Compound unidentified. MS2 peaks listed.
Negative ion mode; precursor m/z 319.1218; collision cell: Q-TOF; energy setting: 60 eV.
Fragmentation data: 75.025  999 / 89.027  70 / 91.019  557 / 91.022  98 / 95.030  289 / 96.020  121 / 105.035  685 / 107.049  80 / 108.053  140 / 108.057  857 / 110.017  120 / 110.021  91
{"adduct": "[M-H]-", "formula": "C15H17FN4O3", "smiles": "COc1cccc(C(=O)NCC2CCOC2c2ncn[nH]2)c1F", "name": "2-fluoro-3-methoxy-N-{[(2S,3S)-2-(1H-1,2,4-triazol-5-yl)oxolan-3-yl]methyl}benzamide"}
